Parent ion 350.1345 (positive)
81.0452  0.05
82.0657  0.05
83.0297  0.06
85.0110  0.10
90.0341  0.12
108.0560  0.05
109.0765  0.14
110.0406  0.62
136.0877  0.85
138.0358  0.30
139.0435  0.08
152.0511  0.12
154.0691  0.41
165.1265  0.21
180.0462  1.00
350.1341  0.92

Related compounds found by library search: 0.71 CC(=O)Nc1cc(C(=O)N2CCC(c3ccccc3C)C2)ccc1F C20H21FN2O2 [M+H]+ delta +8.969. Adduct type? [M+H]+. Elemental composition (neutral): C17H20FN3O2S. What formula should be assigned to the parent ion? C17H21FN3O2S+. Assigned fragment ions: 180.0462 C9H7FNO2+; 154.0691 C8H12NS+; 152.0511 C8H7FNO+; 138.0358 C7H5FNO+; 110.0406 C6H5FN+. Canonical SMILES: O=C(NCCc1csc(C(C)C)n1)c1ccc(F)c(NC(C)=O)c1. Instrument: Bruker timsTOF Pro 2. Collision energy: 20/40/60 eV combined. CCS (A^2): 185.7.
